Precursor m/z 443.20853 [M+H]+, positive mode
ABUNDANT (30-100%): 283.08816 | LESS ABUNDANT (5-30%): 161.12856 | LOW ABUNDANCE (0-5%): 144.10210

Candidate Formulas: C23H27FN4O4 (-0.9 ppm), C17H32ClF5N2O3 (-2.1 ppm), C18H36ClFN4OS2 (+2.1 ppm), C17H33Cl2FN6O2 (-3.1 ppm); 79 CHNOPSFCl formulas within 5 ppm
Formula: C23H27FN4O4
Smiles: Cc1[nH]c(C=C2C(=O)Nc3ccc(F)cc32)c(C)c1C(=O)NCC(O)CN1CCOCC1
Instrument: Orbitrap ID-X
Collision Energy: NCE 30%
